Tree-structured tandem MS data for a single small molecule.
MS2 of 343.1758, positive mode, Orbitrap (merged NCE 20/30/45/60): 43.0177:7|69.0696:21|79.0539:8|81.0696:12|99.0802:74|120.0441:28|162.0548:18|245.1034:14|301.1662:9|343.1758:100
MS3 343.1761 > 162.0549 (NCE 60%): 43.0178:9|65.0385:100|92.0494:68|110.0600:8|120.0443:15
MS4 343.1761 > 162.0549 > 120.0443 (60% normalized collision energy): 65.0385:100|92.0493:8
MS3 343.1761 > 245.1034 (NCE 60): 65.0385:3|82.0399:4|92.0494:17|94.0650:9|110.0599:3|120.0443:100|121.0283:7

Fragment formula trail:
C18H23N4O3+ -(C9H15N3O)-> C9H8NO2+ -(C2H2O)-> C7H6NO+
C18H23N4O3+ -(C6H10O)-> C12H13N4O2+
Adduct:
[M+H]+
Composition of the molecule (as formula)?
C18H22N4O3
Resolved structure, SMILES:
CC(=O)Nc1ccc(C(=O)Nc2cnn(CC3CCOCC3)c2)cc1
